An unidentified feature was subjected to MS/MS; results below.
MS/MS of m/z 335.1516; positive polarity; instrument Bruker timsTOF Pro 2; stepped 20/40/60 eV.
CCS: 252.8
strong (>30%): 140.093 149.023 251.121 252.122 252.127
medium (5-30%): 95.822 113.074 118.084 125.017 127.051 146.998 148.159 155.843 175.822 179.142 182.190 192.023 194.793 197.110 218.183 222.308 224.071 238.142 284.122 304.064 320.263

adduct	[M+H]+
precursor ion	C16H20FN4O3+
formula	C16H19FN4O3
groups	amide, tertiary amine, benzene ring, piperazine, aryl fluoride
smiles	Cc1noc(C2CN(C(=O)COc3ccccc3F)CCN2C)n1
name	2-(2-fluorophenoxy)-1-[4-methyl-3-(3-methyl-1,2,4-oxadiazol-5-yl)piperazin-1-yl]ethan-1-one
